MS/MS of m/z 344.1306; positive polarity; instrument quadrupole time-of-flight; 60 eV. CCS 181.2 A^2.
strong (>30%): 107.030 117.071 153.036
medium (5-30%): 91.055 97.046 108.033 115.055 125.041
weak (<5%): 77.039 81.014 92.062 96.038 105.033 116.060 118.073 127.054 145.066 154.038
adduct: [M+H]+
formula: C19H18FNO4
smiles: O=C(c1ccc(CO)c(F)c1)N1CCCC1c1ccc2c(c1)OCO2
name: {4-[2-(1,3-dioxaindan-5-yl)pyrrolidine-1-carbonyl]-2-fluorophenyl}methanol
